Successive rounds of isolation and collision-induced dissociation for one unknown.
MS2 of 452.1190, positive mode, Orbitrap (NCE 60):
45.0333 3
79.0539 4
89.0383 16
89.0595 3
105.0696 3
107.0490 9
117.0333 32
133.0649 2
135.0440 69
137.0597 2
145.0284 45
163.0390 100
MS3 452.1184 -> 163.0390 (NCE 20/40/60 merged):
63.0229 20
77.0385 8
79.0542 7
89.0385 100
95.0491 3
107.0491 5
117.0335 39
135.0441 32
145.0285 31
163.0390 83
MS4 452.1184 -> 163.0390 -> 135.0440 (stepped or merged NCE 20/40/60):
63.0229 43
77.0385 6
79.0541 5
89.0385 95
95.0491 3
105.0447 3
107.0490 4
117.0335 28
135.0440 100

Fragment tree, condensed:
C20H22NO11+ -(C11H15NO8)-> C9H7O3+ -(CO)-> C8H7O2+
1. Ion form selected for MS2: [M+NH4]+
2. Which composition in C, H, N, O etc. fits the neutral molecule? C20H18O11
3. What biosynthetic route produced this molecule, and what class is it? Shikimates and Phenylpropanoids / Phenylpropanoids (C6-C3)
4. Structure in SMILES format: O=C(C=Cc1ccc(O)c(O)c1)OC(C(=O)O)C(O)(Cc1ccc(O)c(O)c1)C(=O)O
5. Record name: Fukinolic acid
6. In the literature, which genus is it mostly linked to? Actaea
